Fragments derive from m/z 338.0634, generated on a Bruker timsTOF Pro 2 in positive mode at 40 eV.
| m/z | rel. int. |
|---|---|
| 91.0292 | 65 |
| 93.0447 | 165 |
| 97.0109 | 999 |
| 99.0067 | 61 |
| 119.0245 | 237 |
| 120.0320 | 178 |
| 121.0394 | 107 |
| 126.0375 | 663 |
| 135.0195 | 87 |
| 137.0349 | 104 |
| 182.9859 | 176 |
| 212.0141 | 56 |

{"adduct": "[M+H]+", "formula": "C14H15N3O3S2", "groups": "sulfonamide; pyridine; thiophene", "smiles": "CCc1noc2ncc(S(=O)(=O)N(C)Cc3ccsc3)cc12"}
